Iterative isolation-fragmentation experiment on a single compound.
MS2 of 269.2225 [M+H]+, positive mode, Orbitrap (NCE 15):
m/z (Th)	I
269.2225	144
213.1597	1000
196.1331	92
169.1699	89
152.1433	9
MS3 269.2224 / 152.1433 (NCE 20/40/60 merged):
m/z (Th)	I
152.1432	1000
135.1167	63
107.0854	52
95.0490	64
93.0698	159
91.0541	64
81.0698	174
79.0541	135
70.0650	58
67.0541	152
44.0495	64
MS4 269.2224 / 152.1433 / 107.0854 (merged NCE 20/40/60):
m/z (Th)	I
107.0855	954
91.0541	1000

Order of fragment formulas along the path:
C15H29N2O2+, minus C5H11NO2 gives C10H18N+, minus C2H7N gives C8H11+
Question: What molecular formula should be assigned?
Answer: C15H28N2O2
Question: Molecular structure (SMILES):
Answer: CC(C)(C)OC(=O)N1CCCC2(CCCC(N)C2)C1
